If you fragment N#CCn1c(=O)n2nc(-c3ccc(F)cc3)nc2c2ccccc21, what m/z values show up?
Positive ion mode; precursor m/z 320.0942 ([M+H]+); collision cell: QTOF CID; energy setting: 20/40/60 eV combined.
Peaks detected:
76.0307	5,
95.0289	3 C6H4F+,
103.0419	16,
109.0325	12,
122.0407	3,
131.0366	6,
136.0437	22,
143.0485	4,
144.0551	10,
159.0430	5,
163.0302	8,
197.0642	4,
223.0666	4,
224.0759	4,
237.0712	3,
254.0725	3,
280.0767	26 C15H9FN4O+,
320.0943	100 C17H11FN5O+
